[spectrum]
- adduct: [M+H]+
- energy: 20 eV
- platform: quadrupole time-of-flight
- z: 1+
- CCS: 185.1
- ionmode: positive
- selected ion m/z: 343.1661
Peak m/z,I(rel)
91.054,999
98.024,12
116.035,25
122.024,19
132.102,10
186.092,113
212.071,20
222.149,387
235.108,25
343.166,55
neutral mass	342.1580
precursor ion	C19H23N2O4+
formula	C19H22N2O4
rdbe	10
groups	carboxylic acid, amide, benzene ring, pyridine
smiles	CC(C)N(CCC(=O)O)C(=O)c1ccc(OCc2ccccc2)nc1
name	3-{1-[6-(benzyloxy)pyridin-3-yl]-N-(propan-2-yl)formamido}propanoic acid
